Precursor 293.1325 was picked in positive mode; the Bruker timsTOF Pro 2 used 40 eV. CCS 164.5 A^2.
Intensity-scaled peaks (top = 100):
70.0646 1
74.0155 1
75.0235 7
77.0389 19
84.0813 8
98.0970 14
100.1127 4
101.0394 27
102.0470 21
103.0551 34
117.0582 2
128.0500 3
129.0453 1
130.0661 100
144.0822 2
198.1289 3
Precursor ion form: [M+H]+
Formula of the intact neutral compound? C15H20N2O2S
Which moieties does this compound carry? aniline nitrogen, sulfonamide, benzene ring, piperidine, alkyne
Top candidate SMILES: C#Cc1cccc(N(C)S(=O)(=O)N2CCCC(C)C2)c1
Record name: N-(3-ethynylphenyl)-N,3-dimethylpiperidine-1-sulfonamide
